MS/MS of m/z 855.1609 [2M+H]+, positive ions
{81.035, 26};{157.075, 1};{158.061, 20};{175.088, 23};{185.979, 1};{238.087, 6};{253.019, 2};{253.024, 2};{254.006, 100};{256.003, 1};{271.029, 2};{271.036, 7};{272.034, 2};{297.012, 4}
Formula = C19H17N5O3S2
Fragments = 175.088 C10H11N2O+; 158.061 C10H8NO+; 81.035 C5H5O+
Groups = amide; thioether; benzene ring; furan
Smiles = c1c(-c2ccc(C)cc2)noc1NC(=O)CSc1nnc(NCc2ccco2)s1
Instrument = Bruker timsTOF Pro 2
Collision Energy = 60 eV
Ccs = 273.4
